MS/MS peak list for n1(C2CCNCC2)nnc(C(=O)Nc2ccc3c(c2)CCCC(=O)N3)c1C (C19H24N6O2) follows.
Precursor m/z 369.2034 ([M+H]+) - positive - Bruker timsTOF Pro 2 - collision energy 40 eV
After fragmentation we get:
large (above 30% of base peak): 82.0667 [C5H8N+],84.0822 [C5H10N+],189.0988,199.0882,215.1171,217.0982,240.1142 [C14H14N3O+],256.1459,258.1248 | medium (5-30%): 108.0821,197.1082,213.1033
